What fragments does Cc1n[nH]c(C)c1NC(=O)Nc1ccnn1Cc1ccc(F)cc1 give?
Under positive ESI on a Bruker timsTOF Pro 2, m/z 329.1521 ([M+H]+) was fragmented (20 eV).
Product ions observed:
m/z (Th), intensity
192.094, 100
138.067, 88
109.045, 63
329.153, 59
246.104, 30
112.087, 10
84.055, 8
220.126, 3
220.121, 2
CCS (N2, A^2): 176.6
